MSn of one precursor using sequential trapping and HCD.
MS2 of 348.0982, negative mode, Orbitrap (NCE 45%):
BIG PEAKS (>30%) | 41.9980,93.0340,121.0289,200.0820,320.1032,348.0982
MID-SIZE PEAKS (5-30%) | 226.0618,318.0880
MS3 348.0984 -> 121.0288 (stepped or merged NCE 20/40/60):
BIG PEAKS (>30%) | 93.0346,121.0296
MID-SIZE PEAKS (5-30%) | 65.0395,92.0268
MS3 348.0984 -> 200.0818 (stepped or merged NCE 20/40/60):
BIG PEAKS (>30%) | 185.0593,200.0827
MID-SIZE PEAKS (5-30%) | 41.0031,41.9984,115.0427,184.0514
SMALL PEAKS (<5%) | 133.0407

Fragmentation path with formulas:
C19H14N3O4- -(C12H9N3O2)-> C7H5O2-
C19H14N3O4- -(C8H4O3)-> C11H10N3O-
Which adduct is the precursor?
[M-H]-
Chemical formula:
C19H15N3O4
Translate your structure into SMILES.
Cn1nc(-c2ccc(NC(=O)c3ccc4c(c3)OCO4)cc2)ccc1=O
